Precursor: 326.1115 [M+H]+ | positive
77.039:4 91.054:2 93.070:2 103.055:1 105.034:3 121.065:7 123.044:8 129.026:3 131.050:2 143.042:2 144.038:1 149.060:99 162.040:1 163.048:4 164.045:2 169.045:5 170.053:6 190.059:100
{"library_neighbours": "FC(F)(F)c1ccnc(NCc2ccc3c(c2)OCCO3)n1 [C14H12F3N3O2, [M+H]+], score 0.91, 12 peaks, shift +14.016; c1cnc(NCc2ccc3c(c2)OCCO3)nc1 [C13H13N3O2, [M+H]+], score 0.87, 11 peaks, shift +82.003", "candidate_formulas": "C15H14F3N3O2 (+1.3 ppm), C17H15N3O4 (-6.3 ppm), C12H18F3N3O2S (-9.1 ppm); 60 CHNOPSFCl formulas within 10 ppm", "formula": "C15H14F3N3O2", "precursor_ion": "C15H15F3N3O2+", "diagnostic_ions": "77.039 = phenyl", "groups": "benzene ring, pyrimidine, trifluoromethyl", "smiles": "CN(Cc1ccc2c(c1)OCCO2)c1nccc(C(F)(F)F)n1", "instrument": "Bruker timsTOF Pro 2", "collision_energy": "40 eV", "ccs": "168.7"}
